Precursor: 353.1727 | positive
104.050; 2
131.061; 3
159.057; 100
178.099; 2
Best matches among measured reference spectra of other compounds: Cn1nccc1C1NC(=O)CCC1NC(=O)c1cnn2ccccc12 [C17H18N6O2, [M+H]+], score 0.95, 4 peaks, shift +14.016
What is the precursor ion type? [M+H]+
Possible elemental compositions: C18H20N6O2 (+1.8 ppm), C14H26ClFN4O3 (-6.6 ppm), C20H29ClOS (+7.6 ppm); 58 CHNOPSFCl formulas within 10 ppm
Candidate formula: C18H20N6O2
Composition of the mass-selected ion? C18H21N6O2+
Annotate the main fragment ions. 159.057 C9H7N2O+
Which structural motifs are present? amide; lactam; pyridine; pyrazole
Which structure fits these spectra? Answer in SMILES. O=C1CCC(NC(=O)c2cnn3ccc(C)cc23)C(c2ccnn2C)N1
MS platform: Bruker timsTOF Pro 2
Collision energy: 40 eV
CCS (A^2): 188.6
